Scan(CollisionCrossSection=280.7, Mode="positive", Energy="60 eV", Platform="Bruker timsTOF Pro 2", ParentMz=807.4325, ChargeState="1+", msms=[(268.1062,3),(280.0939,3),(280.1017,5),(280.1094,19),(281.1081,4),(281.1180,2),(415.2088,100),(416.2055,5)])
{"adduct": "[2M+Na]+", "formula": "C23H28N4O2", "precursor_ion": "C46H56N8NaO4+", "rdbe": "12", "groups": "amide; tertiary amine; benzene ring; pyrazole", "name": "N-(1,5-dimethyl-3-oxo-2-phenyl-2,3-dihydro-1H-pyrazol-4-yl)-3-{methyl[(4-methylphenyl)methyl]amino}propanamide", "smiles": "Cc1ccc(CN(C)CCC(=O)Nc2c(C)n(C)n(-c3ccccc3)c2=O)cc1"}
